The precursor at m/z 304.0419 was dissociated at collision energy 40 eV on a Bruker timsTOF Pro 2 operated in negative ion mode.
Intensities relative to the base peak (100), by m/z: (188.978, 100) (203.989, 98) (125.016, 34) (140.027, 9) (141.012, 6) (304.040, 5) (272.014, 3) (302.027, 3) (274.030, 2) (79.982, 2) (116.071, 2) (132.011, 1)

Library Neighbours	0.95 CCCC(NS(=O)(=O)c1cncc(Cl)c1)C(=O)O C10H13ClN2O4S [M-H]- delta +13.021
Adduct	[M-H]-
Formula	C12H16ClNO4S
Smiles	Cc1ccc(S(=O)(=O)NCC2(CO)COC2)cc1Cl
Name	3-chloro-N-{[3-(hydroxymethyl)oxetan-3-yl]methyl}-4-methylbenzene-1-sulfonamide
